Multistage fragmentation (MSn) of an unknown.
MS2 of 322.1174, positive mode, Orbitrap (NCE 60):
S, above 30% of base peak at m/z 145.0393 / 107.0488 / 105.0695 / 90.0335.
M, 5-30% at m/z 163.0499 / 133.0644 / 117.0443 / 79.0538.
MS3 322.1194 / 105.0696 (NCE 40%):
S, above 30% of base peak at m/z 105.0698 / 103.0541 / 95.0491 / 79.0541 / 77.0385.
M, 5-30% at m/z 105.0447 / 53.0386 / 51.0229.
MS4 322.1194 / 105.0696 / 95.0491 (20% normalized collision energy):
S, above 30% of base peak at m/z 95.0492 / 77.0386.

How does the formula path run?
C18H16N3O3+, minus C10H7N3O3 gives C8H9+
Adduct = [M+H]+
Formula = C18H15N3O3
Smiles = O=C(NC1COc2ccccc2C1)c1n[nH]c(=O)c2ccccc12
Name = N-(3,4-dihydro-2H-1-benzopyran-3-yl)-4-oxo-3,4-dihydrophthalazine-1-carboxamide
